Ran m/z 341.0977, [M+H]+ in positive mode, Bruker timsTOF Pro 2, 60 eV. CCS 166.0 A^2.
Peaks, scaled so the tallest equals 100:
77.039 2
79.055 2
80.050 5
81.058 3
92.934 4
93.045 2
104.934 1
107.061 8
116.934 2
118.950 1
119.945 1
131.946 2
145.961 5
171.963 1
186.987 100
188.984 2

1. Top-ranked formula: C14H21BrN4O
2. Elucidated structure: Cc1nn(C)c(CN2CCCC3C(=O)N(C)CC32)c1Br
3. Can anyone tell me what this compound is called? (4aR,7aS)-1-[(4-bromo-1,3-dimethyl-1H-pyrazol-5-yl)methyl]-6-methyl-octahydro-1H-pyrrolo[3,4-b]pyridin-5-one
